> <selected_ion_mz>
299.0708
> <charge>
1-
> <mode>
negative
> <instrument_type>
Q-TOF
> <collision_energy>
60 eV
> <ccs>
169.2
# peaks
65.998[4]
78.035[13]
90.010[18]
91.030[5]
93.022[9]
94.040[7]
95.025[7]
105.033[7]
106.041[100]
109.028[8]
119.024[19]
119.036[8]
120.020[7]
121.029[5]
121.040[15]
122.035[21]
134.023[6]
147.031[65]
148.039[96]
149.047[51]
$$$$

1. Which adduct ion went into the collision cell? [M-H]-
2. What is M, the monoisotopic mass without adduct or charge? 300.0778
3. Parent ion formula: C15H12ClN4O-
4. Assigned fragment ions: 149.047 C6H5N4O-, 148.039 C6H4N4O-, 147.031 C6H3N4O-, 122.035 C5H4N3O-, 119.036 C5H3N4-, 119.024 C6H3N2O-, 106.041 C5H4N3-, 90.010 C4N3-
5. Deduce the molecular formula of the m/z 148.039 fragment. C6H4N4O-
6. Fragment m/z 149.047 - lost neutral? C9H7Cl
7. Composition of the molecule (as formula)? C15H13ClN4O
8. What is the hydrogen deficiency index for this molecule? 11
9. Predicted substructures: aniline nitrogen; benzene ring; pyrimidine; aryl chloride
10. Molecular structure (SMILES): Cc1noc2ncnc(NC3CCc4cc(Cl)ccc43)c12
11. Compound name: N-(5-chloro-2,3-dihydro-1H-inden-1-yl)-3-methyl-[1,2]oxazolo[5,4-d]pyrimidin-4-amine
